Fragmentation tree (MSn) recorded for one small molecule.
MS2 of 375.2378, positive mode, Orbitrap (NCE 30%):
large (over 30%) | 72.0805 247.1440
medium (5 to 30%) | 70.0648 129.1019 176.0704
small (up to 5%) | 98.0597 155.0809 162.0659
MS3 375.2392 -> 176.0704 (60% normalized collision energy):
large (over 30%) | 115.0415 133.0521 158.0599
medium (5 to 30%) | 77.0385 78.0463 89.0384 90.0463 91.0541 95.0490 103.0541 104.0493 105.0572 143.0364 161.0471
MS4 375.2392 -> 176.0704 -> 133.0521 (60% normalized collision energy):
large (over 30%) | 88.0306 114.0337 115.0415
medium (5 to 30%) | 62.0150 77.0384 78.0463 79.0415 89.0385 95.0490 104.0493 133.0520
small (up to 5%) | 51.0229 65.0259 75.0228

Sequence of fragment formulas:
C20H31N4O3+ -(C10H21N3O)-> C10H10NO2+ -(C2H3O)-> C8H7NO+
Adduct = [M+H]+
Formula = C20H30N4O3
Smiles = c1(C(CNC(=O)N2CCCC2C(=O)NC)N2CCCC2)cccc(OC)c1
